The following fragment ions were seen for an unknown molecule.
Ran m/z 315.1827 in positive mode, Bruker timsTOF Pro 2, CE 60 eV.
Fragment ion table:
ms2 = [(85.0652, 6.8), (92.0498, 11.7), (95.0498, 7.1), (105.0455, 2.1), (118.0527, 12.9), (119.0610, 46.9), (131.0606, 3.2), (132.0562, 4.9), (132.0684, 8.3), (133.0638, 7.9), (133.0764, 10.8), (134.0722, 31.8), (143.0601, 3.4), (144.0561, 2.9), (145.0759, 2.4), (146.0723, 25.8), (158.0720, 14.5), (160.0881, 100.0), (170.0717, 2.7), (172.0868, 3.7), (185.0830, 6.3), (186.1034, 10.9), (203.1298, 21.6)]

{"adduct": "[M+H]+", "formula": "C17H22N4O2", "smiles": "c12ccccc1nc(N1CCN(C(=O)C3(O)CCCC3)CC1)[nH]2"}
